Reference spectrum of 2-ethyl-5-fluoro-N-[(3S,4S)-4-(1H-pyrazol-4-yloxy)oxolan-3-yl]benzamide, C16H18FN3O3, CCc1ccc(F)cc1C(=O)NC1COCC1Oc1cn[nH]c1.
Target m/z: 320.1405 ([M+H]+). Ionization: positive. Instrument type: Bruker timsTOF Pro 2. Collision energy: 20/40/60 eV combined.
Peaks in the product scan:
77.039 6
103.055 19
109.046 12
123.061 7
133.046 16
151.057 100
220.114 4
320.141 15
CCS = 171.3
